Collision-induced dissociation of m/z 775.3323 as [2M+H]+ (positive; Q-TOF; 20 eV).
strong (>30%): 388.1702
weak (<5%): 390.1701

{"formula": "C20H25N3O3S", "groups": "sulfonamide, urea, benzene ring", "name": "3,3-dimethyl-N-[(2-methyl-4-sulfamoylphenyl)methyl]-2-phenylazetidine-1-carboxamide", "smiles": "C(=O)(NCc1ccc(S(N)(=O)=O)cc1C)N1CC(C)(C)C1c1ccccc1"}
